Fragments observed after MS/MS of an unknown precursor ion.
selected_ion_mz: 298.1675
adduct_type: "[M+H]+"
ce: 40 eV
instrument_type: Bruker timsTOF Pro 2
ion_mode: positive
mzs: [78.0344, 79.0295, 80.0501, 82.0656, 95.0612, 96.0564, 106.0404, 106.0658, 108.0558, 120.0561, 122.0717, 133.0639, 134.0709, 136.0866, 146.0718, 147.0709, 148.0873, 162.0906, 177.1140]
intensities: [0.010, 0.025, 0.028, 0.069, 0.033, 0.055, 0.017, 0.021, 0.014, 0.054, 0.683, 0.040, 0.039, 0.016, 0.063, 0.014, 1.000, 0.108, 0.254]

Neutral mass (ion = [M+H]+): 298.1675 - 1.0073 = 297.1602 Da.
The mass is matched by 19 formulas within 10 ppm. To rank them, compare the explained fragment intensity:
C13H20FN5O2 +0.4 ppm, 100%
C13H23N5OS -7.1 ppm, 100%
C14H24N3O2P -1.3 ppm, 99%
C16H19N5O +4.3 ppm, 99%
Spectrum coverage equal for C16H19N5O and C13H20FN5O2. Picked C16H19N5O, +4.3 ppm, RDBE 10.
Peak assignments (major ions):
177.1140 C9H13N4+, loss of C7H7NO
162.0906 C10H12NO+, loss of C6H8N4
148.0873 C8H10N3+, loss of C8H10N2O
146.0718 C8H8N3+, loss of C8H12N2O
134.0709 C7H8N3+, loss of C9H12N2O
122.0717 C6H8N3+, loss of C10H12N2O
120.0561 C6H6N3+, loss of C10H14N2O
96.0564 C4H6N3+, loss of C12H14N2O
82.0656 C5H8N+, loss of C11H12N4O
Structure: C(=O)(CN1CCN(c2ncccn2)CC1)Nc1ccccc1 (C16H19N5O).
